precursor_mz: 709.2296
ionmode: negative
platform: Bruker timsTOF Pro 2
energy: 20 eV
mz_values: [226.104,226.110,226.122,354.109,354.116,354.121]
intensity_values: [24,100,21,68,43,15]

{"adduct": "[2M-H]-", "formula": "C17H22ClNO5", "groups": "carboxylic acid, amide, benzene ring, aryl chloride", "smiles": "O=C(O)CCN(C(=O)CCOc1ccc(Cl)cc1)C1CCOCC1"}
